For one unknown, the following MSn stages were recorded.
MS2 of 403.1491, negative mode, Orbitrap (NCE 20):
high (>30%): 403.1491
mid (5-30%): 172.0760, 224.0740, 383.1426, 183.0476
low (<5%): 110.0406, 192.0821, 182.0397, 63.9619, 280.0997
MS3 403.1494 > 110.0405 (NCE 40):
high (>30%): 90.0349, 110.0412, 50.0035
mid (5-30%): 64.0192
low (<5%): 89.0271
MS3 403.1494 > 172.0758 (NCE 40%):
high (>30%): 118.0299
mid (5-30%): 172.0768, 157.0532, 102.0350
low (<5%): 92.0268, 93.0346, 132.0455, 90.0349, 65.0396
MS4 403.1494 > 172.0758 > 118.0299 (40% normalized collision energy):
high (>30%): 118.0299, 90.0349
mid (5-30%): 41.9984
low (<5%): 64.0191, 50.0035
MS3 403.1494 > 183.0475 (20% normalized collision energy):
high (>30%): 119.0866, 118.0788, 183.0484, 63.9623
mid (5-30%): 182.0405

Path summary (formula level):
C21H24FN2O3S- -(C15H19NO3S)-> C6H5FN-
C21H24FN2O3S- -(C10H14FNO2S)-> C11H10NO- -(C4H6)-> C7H4NO-
C21H24FN2O3S- -(C12H13FN2O)-> C9H11O2S-
What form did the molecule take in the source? [M-H]-
What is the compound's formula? C21H25FN2O3S
Resolved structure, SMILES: Cc1cc(C)c(S(=O)(=O)N2CCCC(C(=O)Nc3ccccc3F)C2)c(C)c1
